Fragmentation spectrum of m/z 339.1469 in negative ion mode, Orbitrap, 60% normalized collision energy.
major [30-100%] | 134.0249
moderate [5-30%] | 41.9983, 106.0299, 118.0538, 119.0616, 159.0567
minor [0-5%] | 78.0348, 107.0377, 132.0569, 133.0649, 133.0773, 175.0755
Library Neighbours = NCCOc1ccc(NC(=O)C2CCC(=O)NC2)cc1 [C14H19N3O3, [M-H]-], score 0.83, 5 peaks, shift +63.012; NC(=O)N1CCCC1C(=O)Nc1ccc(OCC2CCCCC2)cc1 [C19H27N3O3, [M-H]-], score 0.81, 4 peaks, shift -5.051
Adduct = [M-H]-
Formula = C18H20N4O3
Precursor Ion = C18H19N4O3-
Rdbe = 11
Smiles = COc1ccc(NC(=O)Cn2c(C)cc(-c3nnc(C)o3)c2C)cc1
